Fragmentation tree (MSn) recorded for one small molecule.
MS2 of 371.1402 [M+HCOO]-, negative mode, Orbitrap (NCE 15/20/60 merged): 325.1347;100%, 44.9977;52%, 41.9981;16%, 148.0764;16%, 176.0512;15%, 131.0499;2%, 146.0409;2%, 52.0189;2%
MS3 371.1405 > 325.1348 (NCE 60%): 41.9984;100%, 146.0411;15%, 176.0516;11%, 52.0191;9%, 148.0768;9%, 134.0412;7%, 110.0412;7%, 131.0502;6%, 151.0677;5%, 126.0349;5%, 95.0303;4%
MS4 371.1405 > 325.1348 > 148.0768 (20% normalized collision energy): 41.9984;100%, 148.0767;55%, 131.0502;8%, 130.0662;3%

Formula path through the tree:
C20H20FN2O4- -(CH2O2)-> C19H18FN2O2- -(C10H8FNO)-> C9H10NO-
{"formula": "C19H19FN2O2", "smiles": "O=C(CCc1ccccc1)NC1CC(=O)N(c2ccc(F)cc2)C1"}
